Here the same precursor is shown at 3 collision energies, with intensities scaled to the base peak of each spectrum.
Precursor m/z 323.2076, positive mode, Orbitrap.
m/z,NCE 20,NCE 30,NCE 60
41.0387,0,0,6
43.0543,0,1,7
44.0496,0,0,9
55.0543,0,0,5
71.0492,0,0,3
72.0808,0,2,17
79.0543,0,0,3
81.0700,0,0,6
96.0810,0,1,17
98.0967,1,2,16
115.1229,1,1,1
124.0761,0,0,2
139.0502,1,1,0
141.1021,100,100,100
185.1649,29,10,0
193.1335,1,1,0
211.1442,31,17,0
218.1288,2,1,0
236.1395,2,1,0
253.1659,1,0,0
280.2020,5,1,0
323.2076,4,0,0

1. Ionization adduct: [M+H]+
2. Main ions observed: 211.1442 C11H19N2O2+, 185.1649 C10H21N2O+, 141.1021 C7H13N2O+, 98.0967 C6H12N+, 96.0810 C6H10N+, 72.0808 C4H10N+
3. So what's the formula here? C16H26N4O3
4. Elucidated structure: Cc1noc(C)c1NC(=O)N1CCCC(CNC(=O)C(C)C)C1
